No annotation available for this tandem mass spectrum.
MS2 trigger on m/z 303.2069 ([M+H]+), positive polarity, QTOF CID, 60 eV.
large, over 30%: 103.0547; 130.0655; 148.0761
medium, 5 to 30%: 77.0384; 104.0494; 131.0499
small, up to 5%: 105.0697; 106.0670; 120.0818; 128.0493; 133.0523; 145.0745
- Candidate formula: C18H26N2O2
- Assigned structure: CC1CCCCC1CC(=O)NC1CCCc2[nH]c(=O)ccc21
